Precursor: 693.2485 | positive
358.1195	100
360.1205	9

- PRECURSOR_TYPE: [2M+Na]+
- What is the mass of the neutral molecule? 335.1304
- State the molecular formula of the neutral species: C16H21N3O3S
- Fragment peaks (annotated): 358.1195 C16H21N3NaO3S+
- Instrument: Bruker timsTOF Pro 2
- Collision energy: stepped 20/40/60 eV
- CCS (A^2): 258.8
